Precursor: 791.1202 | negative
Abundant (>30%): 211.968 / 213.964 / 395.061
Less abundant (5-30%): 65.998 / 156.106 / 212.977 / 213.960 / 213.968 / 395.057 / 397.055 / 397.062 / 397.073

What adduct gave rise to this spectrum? [2M-H]-
Based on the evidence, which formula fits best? C18H18Cl2N2O4
Annotation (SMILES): C1CN(C(=O)c2cc(-c3c(Cl)cccc3Cl)on2)CCC1CCC(=O)O
MS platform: Bruker timsTOF Pro 2
CE: 60 eV
Collision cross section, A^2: 258.5
